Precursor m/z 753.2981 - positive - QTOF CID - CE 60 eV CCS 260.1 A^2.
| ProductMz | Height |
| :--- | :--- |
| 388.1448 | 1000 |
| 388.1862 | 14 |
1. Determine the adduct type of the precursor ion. [2M+Na]+
2. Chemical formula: C21H20FN3O2
3. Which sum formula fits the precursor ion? C42H40F2N6NaO4+
